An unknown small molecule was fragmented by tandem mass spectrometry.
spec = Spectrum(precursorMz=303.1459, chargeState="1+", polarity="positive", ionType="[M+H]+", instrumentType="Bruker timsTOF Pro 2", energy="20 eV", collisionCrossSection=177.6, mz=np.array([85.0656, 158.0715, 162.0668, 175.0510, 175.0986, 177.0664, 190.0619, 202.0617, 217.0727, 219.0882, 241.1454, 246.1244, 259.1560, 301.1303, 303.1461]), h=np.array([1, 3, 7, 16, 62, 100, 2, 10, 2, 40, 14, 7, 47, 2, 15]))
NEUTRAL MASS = 302.1379
FRAGMENTS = 259.1560 C14H19N4O+; 219.0882 C10H11N4O2+; 177.0664 C9H9N2O2+
FORMULA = C15H18N4O3
NAME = 3-methyl-5-({[5-(2-methylpropyl)-1,2,4-oxadiazol-3-yl]methyl}amino)-2,3-dihydro-1,3-benzoxazol-2-one
SMILES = CC(C)Cc1nc(CNc2ccc3oc(=O)n(C)c3c2)no1
